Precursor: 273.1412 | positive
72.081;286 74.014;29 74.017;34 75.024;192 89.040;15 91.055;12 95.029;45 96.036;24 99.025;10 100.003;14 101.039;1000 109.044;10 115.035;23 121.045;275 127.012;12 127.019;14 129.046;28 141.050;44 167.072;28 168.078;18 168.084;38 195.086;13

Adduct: [M+H]+
Formula: C13H18F2N2O2
Fragments: 141.050 C8H7F2+; 121.045 C8H6F+; 101.039 C8H5+; 95.029 C6H4F+; 72.081 C4H10N+
Smiles: CC(C)(O)CNC(=O)NCCc1cc(F)ccc1F
Instrument: Bruker timsTOF Pro 2
Collision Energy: 60 eV
Ccs: 158.9
